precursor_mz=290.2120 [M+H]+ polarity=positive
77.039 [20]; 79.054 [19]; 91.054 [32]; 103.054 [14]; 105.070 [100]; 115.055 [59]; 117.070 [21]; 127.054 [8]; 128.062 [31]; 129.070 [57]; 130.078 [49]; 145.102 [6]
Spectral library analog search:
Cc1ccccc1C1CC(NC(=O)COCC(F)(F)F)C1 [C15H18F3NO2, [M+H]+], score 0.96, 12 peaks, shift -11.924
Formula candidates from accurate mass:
C18H27NO2 (+1.9 ppm), C15H28FNO3 (-2.1 ppm), C11H24FN7O (+7.2 ppm), C15H31NO2S (-9.8 ppm); 6 CHNOPSFCl formulas within 10 ppm
What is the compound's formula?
C18H27NO2
Please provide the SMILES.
Cc1cccc(C2CC(NCC3(CCO)CCOC3)C2)c1
Instrument:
Bruker timsTOF Pro 2
Energy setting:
60 eV
Collision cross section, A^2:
169.0
